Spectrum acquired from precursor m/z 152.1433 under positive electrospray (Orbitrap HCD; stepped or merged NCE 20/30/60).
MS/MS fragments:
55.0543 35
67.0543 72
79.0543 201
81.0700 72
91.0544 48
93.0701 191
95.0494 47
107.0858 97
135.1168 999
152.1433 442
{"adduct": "[M+H]+", "formula": "C10H17N", "smiles": "NC12CC3CC(CC(C3)C1)C2", "name": "amantadine"}
